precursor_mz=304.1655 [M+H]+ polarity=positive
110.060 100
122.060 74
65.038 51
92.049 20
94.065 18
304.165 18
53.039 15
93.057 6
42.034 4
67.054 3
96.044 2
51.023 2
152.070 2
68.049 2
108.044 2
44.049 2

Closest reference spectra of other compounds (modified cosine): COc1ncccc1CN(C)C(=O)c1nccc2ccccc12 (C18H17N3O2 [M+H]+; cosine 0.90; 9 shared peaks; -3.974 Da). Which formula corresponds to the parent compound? C16H21N3O3. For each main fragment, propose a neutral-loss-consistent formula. 122.060 C7H8NO+, 110.060 C6H8NO+, 92.049 C6H6N+. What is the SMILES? COc1ncccc1CN(C)C(=O)CCc1c(C)noc1C. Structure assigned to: 3-(3,5-DIMETHYL-1,2-OXAZOL-4-YL)-N-[(2-METHOXYPYRIDIN-3-YL)METHYL]-N-METHYLPROPANAMIDE. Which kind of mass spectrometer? Orbitrap ID-X, MSn scans merged into one pseudo-MS2. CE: NCE 20/30/40/60 merged.
